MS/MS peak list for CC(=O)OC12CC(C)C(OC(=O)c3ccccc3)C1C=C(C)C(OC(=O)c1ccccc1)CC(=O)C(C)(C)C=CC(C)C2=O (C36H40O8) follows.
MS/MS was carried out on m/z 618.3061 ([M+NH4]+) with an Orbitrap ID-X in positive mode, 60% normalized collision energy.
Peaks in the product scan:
strong (>30%): 105.0332 [C7H5O+]
medium (5-30%): 93.0696 [C7H9+] 95.0488 [C6H7O+] 95.0852 105.0696 [C8H9+] 107.0852 119.0852 [C9H11+] 121.1010 [C9H13+] 143.0853 [C11H11+] 145.1009 157.1009 171.1168
